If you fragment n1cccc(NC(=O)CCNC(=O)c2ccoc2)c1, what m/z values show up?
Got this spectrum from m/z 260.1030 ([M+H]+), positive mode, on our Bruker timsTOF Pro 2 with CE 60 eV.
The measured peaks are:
67.0185   2 <C4H3O+> | 68.0496   5 <C4H6N+> | 78.0342   12 <C5H4N+> | 95.0131   100 <C5H3O2+> | 95.0605   51 <C5H7N2+> | 96.0443   3 <C5H6NO+> | 121.0400   5 <C6H5N2O+>
